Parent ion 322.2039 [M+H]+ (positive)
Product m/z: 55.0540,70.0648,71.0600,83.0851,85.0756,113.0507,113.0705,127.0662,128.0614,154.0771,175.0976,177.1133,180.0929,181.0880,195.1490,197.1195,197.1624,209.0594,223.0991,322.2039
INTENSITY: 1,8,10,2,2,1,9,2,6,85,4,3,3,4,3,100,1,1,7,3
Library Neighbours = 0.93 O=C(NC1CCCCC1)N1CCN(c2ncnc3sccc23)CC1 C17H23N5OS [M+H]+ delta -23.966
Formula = C16H24FN5O
Fragments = 197.1195 C9H14FN4+, 154.0771 C7H9FN3+, 113.0705 C5H9N2O+, 71.0600 C3H7N2+, 70.0648 C4H8N+
Smiles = Cc1ncnc(N2CCN(C(=O)NC3CCCCC3)CC2)c1F
Instrument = Orbitrap ID-X
Collision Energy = NCE 45
